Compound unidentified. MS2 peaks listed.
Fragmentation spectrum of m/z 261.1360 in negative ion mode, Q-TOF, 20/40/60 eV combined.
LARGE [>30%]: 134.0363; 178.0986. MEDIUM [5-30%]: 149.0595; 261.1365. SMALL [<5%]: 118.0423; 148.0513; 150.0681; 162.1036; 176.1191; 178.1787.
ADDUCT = [M-H]-
FORMULA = C13H18N4O2
NAME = 3-methyl-N-[3-(pentan-3-yl)-1H-pyrazol-5-yl]-1,2-oxazole-5-carboxamide
SMILES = CCC(CC)c1cc(NC(=O)c2cc(C)no2)[nH]n1
